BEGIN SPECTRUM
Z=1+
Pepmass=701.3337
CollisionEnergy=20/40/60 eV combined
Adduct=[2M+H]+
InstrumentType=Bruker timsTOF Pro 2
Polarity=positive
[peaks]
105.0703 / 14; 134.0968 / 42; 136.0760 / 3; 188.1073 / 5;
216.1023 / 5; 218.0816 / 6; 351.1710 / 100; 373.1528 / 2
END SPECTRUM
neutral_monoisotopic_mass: 350.1630
Give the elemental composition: C21H22N2O3
Best-matching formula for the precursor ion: C42H45N4O6+
Any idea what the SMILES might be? O=C1CC(C(=O)N2CCOc3ccccc32)CN1CCc1ccccc1
